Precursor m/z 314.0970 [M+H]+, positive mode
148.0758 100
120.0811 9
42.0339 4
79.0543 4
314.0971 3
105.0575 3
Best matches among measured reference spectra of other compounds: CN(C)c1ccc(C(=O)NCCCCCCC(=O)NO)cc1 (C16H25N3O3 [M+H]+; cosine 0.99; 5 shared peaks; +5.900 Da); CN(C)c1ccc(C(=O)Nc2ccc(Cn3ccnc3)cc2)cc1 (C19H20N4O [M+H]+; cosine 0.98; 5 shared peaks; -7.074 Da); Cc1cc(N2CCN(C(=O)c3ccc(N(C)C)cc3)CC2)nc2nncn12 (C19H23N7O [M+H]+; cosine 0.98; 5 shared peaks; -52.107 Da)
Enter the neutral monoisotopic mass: 313.0885
Which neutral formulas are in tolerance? C8H17ClFN7OS (+3.0 ppm), C10H14F3N3O5 (+3.7 ppm), C16H15N3O2S (+3.9 ppm); 24 CHNOPSFCl formulas within 5 ppm
Elemental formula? C16H15N3O2S
Top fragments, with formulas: 148.0758 C9H10NO+; 120.0811 C8H10N+; 79.0543 C6H7+; 42.0339 C2H4N+
What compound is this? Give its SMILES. CN(C)c1ccc(C(=O)Nc2cc(-c3cccs3)no2)cc1
Substance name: 4-(DIMETHYLAMINO)-N-[3-(THIOPHEN-2-YL)-1,2-OXAZOL-5-YL]BENZAMIDE
Which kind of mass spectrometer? Orbitrap ID-X
Energy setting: stepped or merged NCE 15/20/60
